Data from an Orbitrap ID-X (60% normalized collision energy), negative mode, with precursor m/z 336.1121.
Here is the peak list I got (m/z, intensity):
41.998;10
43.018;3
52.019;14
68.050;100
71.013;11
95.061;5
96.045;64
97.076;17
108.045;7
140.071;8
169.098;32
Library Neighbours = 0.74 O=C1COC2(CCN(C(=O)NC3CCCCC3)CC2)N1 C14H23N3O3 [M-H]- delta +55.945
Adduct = [M-H]-
Formula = C16H20ClN3O3
Fragments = 169.098 C8H13N2O2-, 96.045 C5H6NO-, 68.050 C4H6N-
Groups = lactam, urea, benzene ring, piperidine, aryl chloride
Smiles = CC1OC2(CCN(C(=O)NCc3ccccc3Cl)CC2)NC1=O
